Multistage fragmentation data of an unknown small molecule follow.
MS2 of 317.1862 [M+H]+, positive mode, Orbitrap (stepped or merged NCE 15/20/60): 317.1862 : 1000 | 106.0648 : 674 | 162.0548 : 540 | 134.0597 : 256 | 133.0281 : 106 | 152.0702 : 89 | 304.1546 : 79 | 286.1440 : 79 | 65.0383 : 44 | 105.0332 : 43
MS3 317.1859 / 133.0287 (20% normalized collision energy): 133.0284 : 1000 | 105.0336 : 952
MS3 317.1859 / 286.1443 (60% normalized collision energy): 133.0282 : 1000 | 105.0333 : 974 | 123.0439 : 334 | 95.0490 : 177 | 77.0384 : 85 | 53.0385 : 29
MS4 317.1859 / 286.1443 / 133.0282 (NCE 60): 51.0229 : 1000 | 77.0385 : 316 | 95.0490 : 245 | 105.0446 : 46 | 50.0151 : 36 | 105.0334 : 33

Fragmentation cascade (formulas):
C18H25N2O3+, minus C10H20N2O gives C8H5O2+
C18H25N2O3+, minus CH5N gives C17H20NO3+, minus C9H15NO gives C8H5O2+
{"formula": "C18H24N2O3", "smiles": "CNC(=O)c1cccc(C(=O)N2CCC(C3CCOCC3)C2)c1"}
